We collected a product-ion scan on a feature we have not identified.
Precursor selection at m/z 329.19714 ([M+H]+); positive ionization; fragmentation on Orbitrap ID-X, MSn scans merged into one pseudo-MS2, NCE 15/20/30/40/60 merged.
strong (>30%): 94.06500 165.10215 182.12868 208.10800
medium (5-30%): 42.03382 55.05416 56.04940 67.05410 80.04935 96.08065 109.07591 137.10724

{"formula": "C18H24N4O2", "name": "4-(5-AMINO-4-METHYL-1,2-OXAZOL-3-YL)-N-(2-PHENYLETHYL)PIPERIDINE-1-CARBOXAMIDE", "smiles": "Cc1c(C2CCN(C(=O)NCCc3ccccc3)CC2)noc1N"}
